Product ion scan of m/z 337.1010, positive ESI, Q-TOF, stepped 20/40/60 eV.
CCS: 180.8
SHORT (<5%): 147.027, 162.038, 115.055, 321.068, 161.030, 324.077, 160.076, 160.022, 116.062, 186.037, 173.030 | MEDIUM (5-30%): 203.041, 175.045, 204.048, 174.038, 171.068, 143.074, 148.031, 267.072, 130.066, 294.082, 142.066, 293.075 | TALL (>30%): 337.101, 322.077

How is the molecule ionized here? [M+H]+. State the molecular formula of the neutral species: C19H16N2O2S. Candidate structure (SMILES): COc1ccccc1-c1nc(-c2ccc3c(c2)CCC(=O)N3)cs1.
